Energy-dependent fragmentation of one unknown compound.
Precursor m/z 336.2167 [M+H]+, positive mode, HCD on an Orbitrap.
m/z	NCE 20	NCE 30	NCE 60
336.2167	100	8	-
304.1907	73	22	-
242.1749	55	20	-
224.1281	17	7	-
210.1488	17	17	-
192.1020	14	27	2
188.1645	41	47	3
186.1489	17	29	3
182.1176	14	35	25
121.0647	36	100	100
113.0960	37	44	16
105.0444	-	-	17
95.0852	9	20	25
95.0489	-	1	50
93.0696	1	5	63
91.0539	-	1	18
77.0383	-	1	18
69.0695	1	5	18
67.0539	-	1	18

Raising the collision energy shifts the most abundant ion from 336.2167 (C19H30NO4+) to 121.0647 (C8H9O+).
- What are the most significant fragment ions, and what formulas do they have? 304.1907 C18H26NO3+, 242.1749 C13H24NO3+, 224.1281 C12H18NO3+, 210.1488 C12H20NO2+, 192.1020 C11H14NO2+, 188.1645 C10H22NO2+, 186.1489 C10H20NO2+, 182.1176 C10H16NO2+
- Formula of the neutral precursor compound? C19H29NO4
- Structure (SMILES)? COCCN(CC1(C)CCOCC1)C(=O)C(C)Oc1ccccc1
